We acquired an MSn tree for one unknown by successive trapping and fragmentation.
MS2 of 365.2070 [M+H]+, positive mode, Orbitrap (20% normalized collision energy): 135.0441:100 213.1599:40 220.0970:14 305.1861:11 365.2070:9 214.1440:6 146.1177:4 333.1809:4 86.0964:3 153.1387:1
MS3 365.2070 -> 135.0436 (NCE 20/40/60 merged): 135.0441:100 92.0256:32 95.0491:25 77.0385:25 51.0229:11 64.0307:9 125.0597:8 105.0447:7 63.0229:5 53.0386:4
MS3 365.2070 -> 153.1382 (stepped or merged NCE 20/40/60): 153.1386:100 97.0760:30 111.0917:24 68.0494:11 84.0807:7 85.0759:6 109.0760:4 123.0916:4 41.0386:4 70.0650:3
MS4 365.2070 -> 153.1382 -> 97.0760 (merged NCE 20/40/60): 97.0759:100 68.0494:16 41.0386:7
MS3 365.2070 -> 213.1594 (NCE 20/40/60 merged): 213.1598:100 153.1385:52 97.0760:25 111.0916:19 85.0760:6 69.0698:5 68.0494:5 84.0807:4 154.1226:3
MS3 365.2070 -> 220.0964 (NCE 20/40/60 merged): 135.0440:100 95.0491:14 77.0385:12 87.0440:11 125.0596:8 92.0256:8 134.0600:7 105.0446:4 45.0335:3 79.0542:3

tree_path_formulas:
C19H29N2O5+ -(C11H22N2O3)-> C8H7O2+
C19H29N2O5+ -(C10H12O5)-> C9H17N2+ -(C4H8)-> C5H9N2+
C19H29N2O5+ -(C8H8O3)-> C11H21N2O2+
C19H29N2O5+ -(C7H15NO2)-> C12H14NO3+
formula: C19H28N2O5
smiles: COC(=O)C(CC(C)C)NC(=O)CCCNC(=O)c1ccc(OC)cc1
